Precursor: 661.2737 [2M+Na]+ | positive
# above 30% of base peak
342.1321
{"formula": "C17H21NO5", "rdbe": "8", "instrument": "Bruker timsTOF Pro 2", "collision_energy": "20 eV", "ccs": "233.9"}
